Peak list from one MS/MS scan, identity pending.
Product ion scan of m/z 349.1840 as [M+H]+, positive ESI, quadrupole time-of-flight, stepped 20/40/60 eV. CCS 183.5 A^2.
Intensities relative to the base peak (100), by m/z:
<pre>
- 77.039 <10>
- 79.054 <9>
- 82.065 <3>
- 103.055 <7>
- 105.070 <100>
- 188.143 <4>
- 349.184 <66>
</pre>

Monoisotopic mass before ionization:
348.1762
What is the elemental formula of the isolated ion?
C18H23F2N4O+
From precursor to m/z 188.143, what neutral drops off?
C5H5F2N3O
Which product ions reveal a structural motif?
77.039 = phenyl
What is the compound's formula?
C18H22F2N4O
Functional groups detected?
amide, tertiary amine, benzene ring, piperidine, pyrazole
Write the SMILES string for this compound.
Cc1ccccc1CN1CCC(NC(=O)c2cc(C(F)F)[nH]n2)CC1
Molecule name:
5-(difluoromethyl)-N-{1-[(2-methylphenyl)methyl]piperidin-4-yl}-1H-pyrazole-3-carboxamide
